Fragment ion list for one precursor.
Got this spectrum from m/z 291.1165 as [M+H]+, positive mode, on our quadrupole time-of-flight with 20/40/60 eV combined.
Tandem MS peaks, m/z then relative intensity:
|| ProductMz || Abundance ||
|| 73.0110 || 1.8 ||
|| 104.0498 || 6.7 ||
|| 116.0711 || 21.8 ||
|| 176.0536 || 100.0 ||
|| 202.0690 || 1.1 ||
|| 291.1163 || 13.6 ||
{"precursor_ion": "C15H19N2O2S+", "formula": "C15H18N2O2S", "rdbe": "8", "groups": "carboxylic acid, tertiary amine, benzene ring, thiazole", "smiles": "Cc1nc(-c2ccccc2)sc1C(C)N(C)CC(=O)O"}
